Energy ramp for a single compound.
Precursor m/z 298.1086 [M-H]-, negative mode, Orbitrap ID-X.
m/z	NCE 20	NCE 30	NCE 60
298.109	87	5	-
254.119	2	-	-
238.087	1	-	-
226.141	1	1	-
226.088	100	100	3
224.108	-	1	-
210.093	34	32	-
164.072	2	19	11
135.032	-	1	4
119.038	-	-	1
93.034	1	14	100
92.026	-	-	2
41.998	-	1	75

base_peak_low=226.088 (C14H12NO2-); base_peak_high=93.034 (C6H5O-)
{"fragments": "226.088 C14H12NO2-; 210.093 C14H12NO-; 164.072 C9H10NO2-; 93.034 C6H5O-; 41.998 CNO-", "formula": "C17H17NO4", "smiles": "CCOc1ccc(C(=O)NCc2cccc(C(=O)O)c2)cc1"}
